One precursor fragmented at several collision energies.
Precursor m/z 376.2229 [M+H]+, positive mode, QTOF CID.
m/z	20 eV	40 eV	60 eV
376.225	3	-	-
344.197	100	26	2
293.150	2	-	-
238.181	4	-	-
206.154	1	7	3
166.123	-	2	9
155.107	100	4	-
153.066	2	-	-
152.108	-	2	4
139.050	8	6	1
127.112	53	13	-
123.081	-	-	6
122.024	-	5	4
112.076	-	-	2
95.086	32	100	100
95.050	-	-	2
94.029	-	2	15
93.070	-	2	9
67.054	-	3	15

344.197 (C19H26N3O3+) dominates at low energy and 95.086 (C7H11+) at high energy.
Formula	C20H29N3O4
Smiles	C1CC(Oc2ccnc(C(N)=O)c2)CCN1C(=O)C1(CCOC)CCCC1
